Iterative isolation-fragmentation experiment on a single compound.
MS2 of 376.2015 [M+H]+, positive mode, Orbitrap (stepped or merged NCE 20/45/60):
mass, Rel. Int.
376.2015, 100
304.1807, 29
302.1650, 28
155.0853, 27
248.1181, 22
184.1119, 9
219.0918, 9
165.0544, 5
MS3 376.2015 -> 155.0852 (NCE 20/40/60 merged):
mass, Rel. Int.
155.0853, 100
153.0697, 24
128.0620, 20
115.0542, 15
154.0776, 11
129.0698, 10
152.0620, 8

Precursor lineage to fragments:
C23H26N3O2+ -(C11H15N3O2)-> C12H11+
formula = C23H25N3O2
smiles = CCOC(=O)c1nc(N2CCC(Cc3ccccc3)CC2)c2ccccc2n1
